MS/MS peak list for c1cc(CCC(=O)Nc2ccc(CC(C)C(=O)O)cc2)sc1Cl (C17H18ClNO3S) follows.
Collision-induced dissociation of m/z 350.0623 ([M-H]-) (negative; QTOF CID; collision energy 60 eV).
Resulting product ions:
# Dominant
109.012
# Intermediate
93.988	132.081	134.991	190.016
# Minor
92.051	114.010	134.099	165.019	180.047	199.047	213.065	241.026
